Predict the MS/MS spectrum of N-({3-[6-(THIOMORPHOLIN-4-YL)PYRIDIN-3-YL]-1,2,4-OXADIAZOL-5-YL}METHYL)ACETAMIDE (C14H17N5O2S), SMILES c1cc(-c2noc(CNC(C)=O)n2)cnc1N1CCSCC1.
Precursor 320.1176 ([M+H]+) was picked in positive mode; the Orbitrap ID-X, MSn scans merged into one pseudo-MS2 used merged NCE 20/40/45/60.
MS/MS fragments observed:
strong (>30%): 320.118 [C14H18N5O2S+] 246.099 [C11H12N5O2+] 206.075 146.071 132.055 [C7H6N3+]
medium (5-30%): 292.086 [C12H14N5O2S+] 260.114 [C12H14N5O2+] 178.043 121.040 119.060 [C7H7N2+] 105.045 [C6H5N2+] 103.029 [C6H3N2+] 76.018 [C5H2N+] 61.011 [C2H5S+]
weak (<5%): 120.055 [C6H6N3+] 73.039
